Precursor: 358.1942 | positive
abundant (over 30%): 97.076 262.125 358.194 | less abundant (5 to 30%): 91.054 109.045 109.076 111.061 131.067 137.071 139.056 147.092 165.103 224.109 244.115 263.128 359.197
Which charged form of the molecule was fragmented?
[M+H]+
Which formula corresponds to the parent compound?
C17H25F2N3O3
Interpreted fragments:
262.125 C12H18F2NO3+; 244.115 C12H16F2NO2+; 97.076 C5H9N2+
Which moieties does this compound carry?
amide, alcohol, pyrazole
Annotation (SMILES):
c1(C2OCCC2NC(=O)C(F)(F)C2(O)CCCCC2)cn(C)nc1C
Can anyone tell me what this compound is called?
N-[(2R,3S)-2-(1,3-dimethyl-1H-pyrazol-4-yl)oxolan-3-yl]-2,2-difluoro-2-(1-hydroxycyclohexyl)acetamide
Which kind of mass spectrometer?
Bruker timsTOF Pro 2
CE:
20/40/60 eV combined
Collision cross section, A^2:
185.5
